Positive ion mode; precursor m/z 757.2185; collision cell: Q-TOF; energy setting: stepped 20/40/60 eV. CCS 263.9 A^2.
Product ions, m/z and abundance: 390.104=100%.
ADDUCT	[2M+Na]+
NEUTRAL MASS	367.1144
FORMULA	C17H16F3N3O3
